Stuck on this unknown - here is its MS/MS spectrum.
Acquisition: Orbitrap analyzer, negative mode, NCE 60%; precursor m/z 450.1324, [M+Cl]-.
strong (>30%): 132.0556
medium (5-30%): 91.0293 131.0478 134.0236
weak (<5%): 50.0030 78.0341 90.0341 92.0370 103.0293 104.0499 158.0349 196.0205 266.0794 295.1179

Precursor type [M+Cl]-; M(neutral) = 450.1324 - 34.9694 = 415.1630 Da.
How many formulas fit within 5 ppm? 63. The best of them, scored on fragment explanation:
C18H21F4N5O2 -0.3 ppm, 100%
C17H22N9O2P -1.0 ppm, 100%
C23H21N5O3 -3.5 ppm, 99%
Equal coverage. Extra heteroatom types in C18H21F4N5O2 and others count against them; C23H21N5O3 stands (-3.5 ppm, RDBE 16).
Peak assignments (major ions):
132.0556 C7H6N3-, loss of C16H15ClN2O3
131.0478 C7H5N3-, loss of C16H16ClN2O3
103.0293 C6H3N2-, loss of C17H18ClN3O3
Fragment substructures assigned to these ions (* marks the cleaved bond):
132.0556 *Cc1nnc2ccc(*)cn12
131.0478 *Cc1nnc2ccc(*)cn12
Result: 3-{[(4-ETHOXYPHENYL)CARBAMOYL]METHYL}-N-PHENYL-[1,2,4]TRIAZOLO[4,3-A]PYRIDINE-6-CARBOXAMIDE | C23H21N5O3 | C(=O)(Nc1ccccc1)c1ccc2nnc(CC(=O)Nc3ccc(OCC)cc3)n2c1
